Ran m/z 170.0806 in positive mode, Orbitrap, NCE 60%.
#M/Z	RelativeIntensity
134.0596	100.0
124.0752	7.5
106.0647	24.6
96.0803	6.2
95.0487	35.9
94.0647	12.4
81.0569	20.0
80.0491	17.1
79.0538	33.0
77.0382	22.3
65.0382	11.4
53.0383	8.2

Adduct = [M+H]+
Formula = C8H11NO3
Fragments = 134.0596 C8H8NO+; 106.0647 C7H8N+; 81.0569 C5H7N+
Class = Pyridines and derivatives / Pyridoxines
Smiles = Cc1ncc(CO)c(CO)c1O
Name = pyridoxine
